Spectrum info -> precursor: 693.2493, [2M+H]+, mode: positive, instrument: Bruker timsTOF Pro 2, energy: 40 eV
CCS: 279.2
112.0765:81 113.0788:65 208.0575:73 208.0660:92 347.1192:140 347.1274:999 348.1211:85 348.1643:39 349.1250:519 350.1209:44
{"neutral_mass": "346.1197", "formula": "C17H19ClN4O2", "smiles": "Cc1c(NC(=O)C2CCCC(=O)N2C)cnn1-c1cccc(Cl)c1", "name": "N-[1-(3-chlorophenyl)-5-methyl-1H-pyrazol-4-yl]-1-methyl-6-oxopiperidine-2-carboxamide"}
